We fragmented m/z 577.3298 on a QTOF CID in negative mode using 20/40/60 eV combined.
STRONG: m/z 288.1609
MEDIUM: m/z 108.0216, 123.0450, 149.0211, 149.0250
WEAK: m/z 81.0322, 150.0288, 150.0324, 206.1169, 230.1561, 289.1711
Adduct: [2M-H]-
Formula: C17H23NO3
Fragments: 288.1609 C17H22NO3-; 230.1561 C15H20NO-; 206.1169 C12H16NO2-; 150.0324 C8H6O3-; 149.0250 C8H5O3-; 123.0450 C7H7O2-; 108.0216 C6H4O2-
Smiles: CC(NC(=O)COc1ccccc1O)C1CC2CCC1C2
Name: N-(1-{bicyclo[2.2.1]heptan-2-yl}ethyl)-2-(2-hydroxyphenoxy)acetamide
